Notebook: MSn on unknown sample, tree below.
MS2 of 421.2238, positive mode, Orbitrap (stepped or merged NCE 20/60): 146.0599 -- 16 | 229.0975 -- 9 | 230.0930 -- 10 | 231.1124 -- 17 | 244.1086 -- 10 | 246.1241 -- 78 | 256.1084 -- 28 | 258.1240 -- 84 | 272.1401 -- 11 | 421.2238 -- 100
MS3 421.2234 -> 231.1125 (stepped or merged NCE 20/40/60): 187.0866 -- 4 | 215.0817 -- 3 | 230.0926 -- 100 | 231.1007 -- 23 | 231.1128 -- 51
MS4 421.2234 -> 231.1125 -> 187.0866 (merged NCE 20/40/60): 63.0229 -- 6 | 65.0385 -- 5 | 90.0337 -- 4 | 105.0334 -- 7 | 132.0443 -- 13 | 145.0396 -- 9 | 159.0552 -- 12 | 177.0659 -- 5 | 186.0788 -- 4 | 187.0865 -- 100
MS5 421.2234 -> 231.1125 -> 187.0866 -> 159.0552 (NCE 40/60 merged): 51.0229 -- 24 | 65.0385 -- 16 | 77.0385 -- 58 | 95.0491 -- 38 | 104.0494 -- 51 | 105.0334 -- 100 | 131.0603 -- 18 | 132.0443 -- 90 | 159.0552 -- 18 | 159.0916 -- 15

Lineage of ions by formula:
C24H29N4O3+ -(C11H14N2O)-> C13H15N2O2+ -(C2H4O)-> C11H11N2O+ -(C2H4)-> C9H7N2O+
Question: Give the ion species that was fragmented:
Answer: [M+H]+
Question: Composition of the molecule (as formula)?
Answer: C24H28N4O3
Question: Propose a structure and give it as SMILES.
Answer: COc1cc2nc(C3CC3)nc(N3CCN(c4ccccc4OC)CC3)c2cc1OC
